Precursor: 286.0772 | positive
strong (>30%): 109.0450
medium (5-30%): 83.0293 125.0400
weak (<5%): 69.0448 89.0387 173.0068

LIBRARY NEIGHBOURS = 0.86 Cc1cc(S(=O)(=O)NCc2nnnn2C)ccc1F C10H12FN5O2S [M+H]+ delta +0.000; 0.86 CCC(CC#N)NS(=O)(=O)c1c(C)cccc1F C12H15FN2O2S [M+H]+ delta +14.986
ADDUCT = [M+H]+
FORMULA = C10H12FN5O2S
SMILES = Cc1cccc(F)c1S(=O)(=O)NCc1nnn(C)n1
INSTRUMENT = Bruker timsTOF Pro 2
COLLISION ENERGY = 40 eV
CCS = 156.9
